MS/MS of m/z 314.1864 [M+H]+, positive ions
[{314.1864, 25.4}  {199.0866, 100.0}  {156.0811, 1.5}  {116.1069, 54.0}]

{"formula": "C18H23N3O2", "rdbe": "9", "smiles": "COC1CCN(C(=O)NCCc2cccc3cccnc23)CC1", "instrument": "Orbitrap ID-X", "collision_energy": "NCE 15%"}
